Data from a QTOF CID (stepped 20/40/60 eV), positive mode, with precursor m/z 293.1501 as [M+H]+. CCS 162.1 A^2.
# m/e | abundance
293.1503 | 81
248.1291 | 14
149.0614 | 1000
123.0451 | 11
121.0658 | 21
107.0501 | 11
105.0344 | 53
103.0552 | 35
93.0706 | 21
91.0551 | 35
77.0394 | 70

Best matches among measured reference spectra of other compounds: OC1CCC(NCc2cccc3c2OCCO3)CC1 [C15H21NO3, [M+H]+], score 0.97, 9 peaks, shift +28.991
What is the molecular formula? C15H20N2O4
Predicted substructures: amide, tertiary amine, benzene ring, morpholine
Report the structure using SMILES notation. CC1OCCN(Cc2cccc3c2OCCO3)C1C(N)=O
